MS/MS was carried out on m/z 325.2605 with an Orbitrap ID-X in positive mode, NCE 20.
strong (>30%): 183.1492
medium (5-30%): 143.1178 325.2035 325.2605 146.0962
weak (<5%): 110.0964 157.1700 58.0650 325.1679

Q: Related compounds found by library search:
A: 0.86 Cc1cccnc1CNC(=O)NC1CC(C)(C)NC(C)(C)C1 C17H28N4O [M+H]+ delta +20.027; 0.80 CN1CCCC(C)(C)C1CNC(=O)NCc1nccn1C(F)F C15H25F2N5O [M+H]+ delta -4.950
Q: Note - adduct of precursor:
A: [M+H]+
Q: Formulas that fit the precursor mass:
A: C10H32N10S (0.0 ppm), C14H33FN4O3 (-1.4 ppm), C17H32N4O2 (+2.2 ppm), C12H33ClN8 (+4.8 ppm)
Q: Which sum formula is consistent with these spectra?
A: C17H32N4O2
Q: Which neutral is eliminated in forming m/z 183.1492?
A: C7H14N2O
